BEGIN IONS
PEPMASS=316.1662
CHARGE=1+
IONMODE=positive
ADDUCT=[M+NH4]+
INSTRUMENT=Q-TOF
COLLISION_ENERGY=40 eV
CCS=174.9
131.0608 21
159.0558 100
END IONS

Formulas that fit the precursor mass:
C10H24ClN4O2P (-0.6 ppm), C8H20FN6O3P (+1.7 ppm), C17H18N2O3 (+2.1 ppm), C15H23O4P (-3.4 ppm), C17H18F4 (-7.0 ppm); 32 CHNOPSFCl formulas within 10 ppm
Assigned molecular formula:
C17H18N2O3
m/z 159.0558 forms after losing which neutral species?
C8H15NO2
In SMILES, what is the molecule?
c1(CNCc2cccc(O)c2)ccc(N2CCOC2=O)cc1
